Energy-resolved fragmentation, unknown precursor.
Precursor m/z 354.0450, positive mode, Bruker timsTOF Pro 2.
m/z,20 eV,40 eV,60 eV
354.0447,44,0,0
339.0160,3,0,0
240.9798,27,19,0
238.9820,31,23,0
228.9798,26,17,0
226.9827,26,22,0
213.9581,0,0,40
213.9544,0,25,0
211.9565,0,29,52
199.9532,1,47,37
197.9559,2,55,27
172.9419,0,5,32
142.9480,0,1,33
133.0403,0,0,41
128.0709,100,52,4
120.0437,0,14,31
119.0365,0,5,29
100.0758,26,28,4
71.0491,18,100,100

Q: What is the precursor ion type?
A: [M+H]+
Q: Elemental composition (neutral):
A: C14H16BrN3O3
Q: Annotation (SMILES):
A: COc1ccc(Br)cc1-c1noc(C2OCCC2CN)n1
